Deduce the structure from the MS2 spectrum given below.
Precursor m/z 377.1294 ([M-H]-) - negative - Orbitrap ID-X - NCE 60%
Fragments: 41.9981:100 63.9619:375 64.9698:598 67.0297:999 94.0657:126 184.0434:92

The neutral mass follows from [M-H]- as 377.1294 + 1.0073 = 378.1367 Da.
Mass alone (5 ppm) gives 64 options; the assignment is C17H22N4O4S, error +1.3 ppm, RDBE 9.
Given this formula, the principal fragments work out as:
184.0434 C8H10NO2S-, loss of C9H11N3O2
67.0297 C3H3N2-, loss of C14H18N2O4S
64.9698 HO2S-, loss of C17H20N4O2
63.9619 O2S-, loss of C17H21N4O2
All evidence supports C17H22N4O4S with the connectivity CN(C)c1cccc(S(=O)(=O)N2CCCC(n3cc(C(=O)O)cn3)C2)c1.
